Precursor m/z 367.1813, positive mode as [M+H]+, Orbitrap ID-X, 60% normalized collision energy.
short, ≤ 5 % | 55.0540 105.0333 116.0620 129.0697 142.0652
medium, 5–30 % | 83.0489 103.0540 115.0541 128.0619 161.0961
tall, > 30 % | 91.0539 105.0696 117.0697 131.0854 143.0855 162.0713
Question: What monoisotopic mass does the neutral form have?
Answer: 366.1744
Question: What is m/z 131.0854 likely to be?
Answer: C10H11+
Question: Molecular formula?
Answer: C22H23FN2O2
Question: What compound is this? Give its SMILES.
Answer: O=C(NCCc1c[nH]c2ccc(F)cc12)C1(c2ccccc2)CCOCC1
